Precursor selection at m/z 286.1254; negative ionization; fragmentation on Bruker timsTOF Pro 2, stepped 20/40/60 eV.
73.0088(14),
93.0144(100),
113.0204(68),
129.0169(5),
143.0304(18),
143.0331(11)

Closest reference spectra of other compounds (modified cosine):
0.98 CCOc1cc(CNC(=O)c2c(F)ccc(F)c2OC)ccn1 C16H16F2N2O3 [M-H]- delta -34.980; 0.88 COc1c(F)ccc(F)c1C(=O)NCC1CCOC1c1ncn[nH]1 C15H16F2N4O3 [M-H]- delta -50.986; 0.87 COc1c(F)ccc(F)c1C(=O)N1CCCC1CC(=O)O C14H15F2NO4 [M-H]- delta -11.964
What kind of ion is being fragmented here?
[M-H]-
Possible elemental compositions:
C14H19F2NO3 (-2.2 ppm), C7H19F2N7OS (-4.6 ppm), C10H15F2N7O (+7.2 ppm); 23 CHNOPSFCl formulas within 10 ppm
Predicted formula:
C14H19F2NO3
For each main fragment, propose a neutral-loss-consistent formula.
143.0331 C7H5F2O-; 113.0204 C6H3F2-; 93.0144 C6H2F-
Translate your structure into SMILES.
COc1c(F)ccc(F)c1C(=O)NCCC(O)C(C)C
